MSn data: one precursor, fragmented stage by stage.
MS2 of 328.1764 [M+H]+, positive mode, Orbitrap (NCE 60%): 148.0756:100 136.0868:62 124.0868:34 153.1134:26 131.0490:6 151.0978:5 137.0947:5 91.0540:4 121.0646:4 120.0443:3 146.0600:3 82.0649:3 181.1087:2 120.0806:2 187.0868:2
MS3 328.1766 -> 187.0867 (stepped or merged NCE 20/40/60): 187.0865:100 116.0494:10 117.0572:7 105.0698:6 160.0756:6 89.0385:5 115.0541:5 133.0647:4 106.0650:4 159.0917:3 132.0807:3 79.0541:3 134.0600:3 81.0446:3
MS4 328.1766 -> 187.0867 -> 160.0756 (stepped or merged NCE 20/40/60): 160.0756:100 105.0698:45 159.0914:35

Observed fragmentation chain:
C17H22N5O2+ -(C6H11N3O)-> C11H11N2O+ -(CHN)-> C10H10NO+
Question: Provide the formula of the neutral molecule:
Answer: C17H21N5O2
Question: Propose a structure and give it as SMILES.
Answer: O=C(NCc1nnc2n1CCCC2)C1NCCOc2ccccc21
Question: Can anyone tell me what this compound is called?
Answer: N-({5H,6H,7H,8H-[1,2,4]triazolo[4,3-a]pyridin-3-yl}methyl)-2,3,4,5-tetrahydro-1,4-benzoxazepine-5-carboxamide
